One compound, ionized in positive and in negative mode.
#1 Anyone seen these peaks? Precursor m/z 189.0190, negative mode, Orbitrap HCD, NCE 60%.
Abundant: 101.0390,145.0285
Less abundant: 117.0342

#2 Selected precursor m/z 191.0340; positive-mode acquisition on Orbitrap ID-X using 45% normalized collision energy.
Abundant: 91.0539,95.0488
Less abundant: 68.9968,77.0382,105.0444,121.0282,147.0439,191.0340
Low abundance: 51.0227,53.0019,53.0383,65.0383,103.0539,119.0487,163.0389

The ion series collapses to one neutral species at 190.0263 from 189.0190 as [M-H]-, 190.0267 from 191.0340 as [M+H]+.
Suggest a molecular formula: C10H6O4
Fragment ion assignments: from the [M-H]- precursor, 145.0285 C9H5O2-; 117.0342 C8H5O-; 101.0390 C8H5-
Which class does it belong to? Organoheterocyclic compounds > Benzopyrans > 1-benzopyrans
SMILES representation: O=C(O)c1cc(=O)c2ccccc2o1
Identity: chromocarb
